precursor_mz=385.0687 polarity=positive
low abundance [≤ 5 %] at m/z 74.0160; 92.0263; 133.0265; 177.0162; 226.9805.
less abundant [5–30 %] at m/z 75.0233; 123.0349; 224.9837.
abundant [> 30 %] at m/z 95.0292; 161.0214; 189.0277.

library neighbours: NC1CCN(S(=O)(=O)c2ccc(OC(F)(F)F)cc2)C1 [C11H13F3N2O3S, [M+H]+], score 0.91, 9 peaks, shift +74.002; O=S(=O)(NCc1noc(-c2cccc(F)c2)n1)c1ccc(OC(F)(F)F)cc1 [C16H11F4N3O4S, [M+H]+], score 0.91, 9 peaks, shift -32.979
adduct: [M+H]+
candidate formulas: C18H21ClO3S2 (-1.7 ppm), C9H23ClFN4O3PS2 (-2.0 ppm), C13H15F3N2O6S (+2.9 ppm), C22H12F4S (+4.8 ppm); 207 CHNOPSFCl formulas within 10 ppm
formula: C13H15F3N2O6S
fragments: 161.0214 C7H4F3O+; 75.0233 C6H3+
smiles: CC(NC(=O)CCNS(=O)(=O)c1ccc(OC(F)(F)F)cc1)C(=O)O
name: (2S)-2-{3-[4-(trifluoromethoxy)benzenesulfonamido]propanamido}propanoic acid
instrument: Bruker timsTOF Pro 2
collision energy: 60 eV
ccs: 184.9
